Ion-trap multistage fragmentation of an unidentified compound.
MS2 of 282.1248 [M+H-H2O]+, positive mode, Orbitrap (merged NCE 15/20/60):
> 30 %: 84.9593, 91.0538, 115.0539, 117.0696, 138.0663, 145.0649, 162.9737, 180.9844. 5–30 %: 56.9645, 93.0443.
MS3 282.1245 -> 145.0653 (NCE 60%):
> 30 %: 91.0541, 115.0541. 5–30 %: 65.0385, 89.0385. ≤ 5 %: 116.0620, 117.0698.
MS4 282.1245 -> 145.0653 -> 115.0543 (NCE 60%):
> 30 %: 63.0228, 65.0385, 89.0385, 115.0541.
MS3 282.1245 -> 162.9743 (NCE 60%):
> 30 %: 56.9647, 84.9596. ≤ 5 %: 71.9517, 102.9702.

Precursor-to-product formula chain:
C16H16N3O2+ -(C6H7N3O)-> C10H9O+ -(CH2O)-> C9H7+
Question: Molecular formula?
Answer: C16H17N3O3
Question: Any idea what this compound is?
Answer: 2-benzyl-3-[(6-methylpyrimidin-4-yl)formamido]propanoic acid
Question: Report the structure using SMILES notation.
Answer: Cc1cc(C(=O)NCC(Cc2ccccc2)C(=O)O)ncn1
